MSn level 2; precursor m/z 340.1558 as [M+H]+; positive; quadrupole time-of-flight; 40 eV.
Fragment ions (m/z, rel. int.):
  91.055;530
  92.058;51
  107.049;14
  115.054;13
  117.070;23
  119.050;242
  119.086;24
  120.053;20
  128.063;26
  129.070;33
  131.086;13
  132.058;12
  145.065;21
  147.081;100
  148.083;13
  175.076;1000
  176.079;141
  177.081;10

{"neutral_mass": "339.1471", "precursor_ion": "C20H22NO4+", "fragments": "175.076 C11H11O2+; 147.081 C10H11O+; 129.070 C10H9+; 119.050 C8H7O+; 91.055 C7H7+", "diagnostic_ions": "91.055 = benzyl/tropylium", "formula": "C20H21NO4", "smiles": "O=C(O)CN(Cc1ccccc1)C(=O)c1cccc(C2CCOC2)c1"}
